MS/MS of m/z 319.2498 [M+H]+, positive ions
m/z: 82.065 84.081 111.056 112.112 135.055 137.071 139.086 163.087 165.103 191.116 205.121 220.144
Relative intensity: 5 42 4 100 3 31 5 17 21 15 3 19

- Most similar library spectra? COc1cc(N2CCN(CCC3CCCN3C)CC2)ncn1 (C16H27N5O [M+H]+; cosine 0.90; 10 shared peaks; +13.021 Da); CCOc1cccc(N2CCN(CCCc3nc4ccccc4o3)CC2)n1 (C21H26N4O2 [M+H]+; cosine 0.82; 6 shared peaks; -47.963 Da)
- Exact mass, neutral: 318.2420
- Formulas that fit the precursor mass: C18H30N4O (+1.8 ppm), C17H35ClN2O (-4.0 ppm), C17H34O5 (+6.0 ppm), C11H27FN10 (+6.6 ppm); 8 CHNOPSFCl formulas within 10 ppm
- Neutral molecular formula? C18H30N4O
- Key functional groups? tertiary amine; pyridine; piperazine; pyrrolidine
- Which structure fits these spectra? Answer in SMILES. CCOc1cccc(N2CCN(CCC3CCCN3C)CC2)n1
- MS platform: Bruker timsTOF Pro 2
- Which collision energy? 40 eV
- CCS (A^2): 179.8
